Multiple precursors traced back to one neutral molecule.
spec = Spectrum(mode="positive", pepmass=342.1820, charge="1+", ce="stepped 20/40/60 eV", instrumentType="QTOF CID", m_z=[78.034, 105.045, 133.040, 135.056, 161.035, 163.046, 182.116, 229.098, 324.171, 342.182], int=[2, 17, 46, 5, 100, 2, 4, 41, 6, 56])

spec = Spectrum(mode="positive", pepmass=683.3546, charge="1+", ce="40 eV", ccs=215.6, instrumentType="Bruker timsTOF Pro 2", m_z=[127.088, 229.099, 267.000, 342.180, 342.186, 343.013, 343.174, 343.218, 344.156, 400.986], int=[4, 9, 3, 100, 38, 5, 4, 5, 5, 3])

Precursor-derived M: 341.1747 from 342.1820 as [M+H]+, 341.1737 from 683.3546 as [2M+H]+.
Molecular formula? C19H23N3O3
What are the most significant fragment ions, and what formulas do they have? from the [2M+H]+ precursor, 342.180 C19H24N3O3+, 229.099 C13H13N2O2+
What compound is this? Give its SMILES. O=C(c1ccc2c(c1)[nH]c(=O)n2C1CCCC1)N1CC(O)(C2CC2)C1
